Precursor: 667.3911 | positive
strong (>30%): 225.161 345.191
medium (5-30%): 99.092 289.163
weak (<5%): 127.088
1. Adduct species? [2M+Na]+
2. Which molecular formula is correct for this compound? C16H26N4O3
3. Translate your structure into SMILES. CCc1nc(CN2CCN(C(=O)C3CCCOC3C)CC2)no1
4. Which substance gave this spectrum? 1-[(5-ethyl-1,2,4-oxadiazol-3-yl)methyl]-4-(2-methyloxane-3-carbonyl)piperazine
5. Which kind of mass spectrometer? Bruker timsTOF Pro 2
6. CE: 40 eV
7. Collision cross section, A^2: 268.7
